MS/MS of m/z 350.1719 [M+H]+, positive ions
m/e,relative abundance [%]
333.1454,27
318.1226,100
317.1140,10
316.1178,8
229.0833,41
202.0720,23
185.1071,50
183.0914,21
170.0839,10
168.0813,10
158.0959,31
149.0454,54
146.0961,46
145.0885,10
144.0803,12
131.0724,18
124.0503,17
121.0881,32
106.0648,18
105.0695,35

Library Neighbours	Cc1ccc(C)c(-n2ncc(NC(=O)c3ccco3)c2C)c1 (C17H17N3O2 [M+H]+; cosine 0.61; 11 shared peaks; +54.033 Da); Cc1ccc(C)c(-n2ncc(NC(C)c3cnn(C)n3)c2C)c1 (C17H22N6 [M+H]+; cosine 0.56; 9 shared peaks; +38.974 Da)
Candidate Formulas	C10H23N9O3S (+0.5 ppm), C18H19N7O (-1.4 ppm), C13H19F4N7 (+2.3 ppm), C12H24ClF4N5 (-2.9 ppm), C12H24ClN7O3 (+4.9 ppm); 25 CHNOPSFCl formulas within 5 ppm
Formula	C18H19N7O
Precursor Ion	C18H20N7O+
Smiles	Cc1ccc(C)c(-n2ncc(Nc3nc4c(cnn4C)c(=O)[nH]3)c2C)c1
Instrument	Orbitrap ID-X
Collision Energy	NCE 45%
